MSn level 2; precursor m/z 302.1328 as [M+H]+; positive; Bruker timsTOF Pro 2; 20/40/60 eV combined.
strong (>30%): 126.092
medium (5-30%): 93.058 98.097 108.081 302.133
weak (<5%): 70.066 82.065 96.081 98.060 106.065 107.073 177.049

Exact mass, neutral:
301.1249
Identify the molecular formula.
C16H19N3OS
Proposed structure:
CN1CCC(C(=O)Nc2ncc(-c3ccccc3)s2)CC1
